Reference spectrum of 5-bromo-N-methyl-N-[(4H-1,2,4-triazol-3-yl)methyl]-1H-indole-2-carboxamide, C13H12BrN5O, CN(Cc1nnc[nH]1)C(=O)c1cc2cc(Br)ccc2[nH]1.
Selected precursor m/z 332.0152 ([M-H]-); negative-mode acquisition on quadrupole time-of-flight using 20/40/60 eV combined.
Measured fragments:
332.0156:41 250.9829:100 193.9613:53 78.9195:46
Ion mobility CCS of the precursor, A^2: 165.7
